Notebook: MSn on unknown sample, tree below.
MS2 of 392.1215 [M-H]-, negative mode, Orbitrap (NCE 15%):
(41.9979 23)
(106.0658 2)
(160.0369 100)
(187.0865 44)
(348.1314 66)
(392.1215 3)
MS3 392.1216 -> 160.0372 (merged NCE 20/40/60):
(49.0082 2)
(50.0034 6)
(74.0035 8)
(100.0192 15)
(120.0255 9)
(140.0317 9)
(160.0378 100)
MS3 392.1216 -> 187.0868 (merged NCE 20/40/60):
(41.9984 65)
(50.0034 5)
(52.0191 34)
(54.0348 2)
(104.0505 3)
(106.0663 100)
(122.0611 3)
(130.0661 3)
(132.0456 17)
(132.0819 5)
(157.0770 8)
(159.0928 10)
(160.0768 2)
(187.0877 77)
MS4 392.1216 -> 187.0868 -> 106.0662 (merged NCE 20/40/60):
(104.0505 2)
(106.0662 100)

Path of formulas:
C19H17F3N3O3- -(C12H12N2O3)-> C7H5F3N-
C19H17F3N3O3- -(C8H6F3NO2)-> C11H11N2O- -(C4H3NO)-> C7H8N-
FORMULA: C19H18F3N3O3
SMILES: Cc1ccc(N2CC(CNC(=O)Nc3ccccc3C(F)(F)F)OC2=O)cc1
